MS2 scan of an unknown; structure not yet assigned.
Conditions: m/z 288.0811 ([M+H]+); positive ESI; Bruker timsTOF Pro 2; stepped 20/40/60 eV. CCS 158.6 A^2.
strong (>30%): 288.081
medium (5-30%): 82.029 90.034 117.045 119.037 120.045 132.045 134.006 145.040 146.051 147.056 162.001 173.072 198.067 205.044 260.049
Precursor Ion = C14H14N3O2S+
Formula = C14H13N3O2S
Rdbe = 10
Name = 3-ethyl-2-{[(1,2-oxazol-3-yl)methyl]sulfanyl}-3,4-dihydroquinazolin-4-one
Smiles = CCn1c(SCc2ccon2)nc2ccccc2c1=O
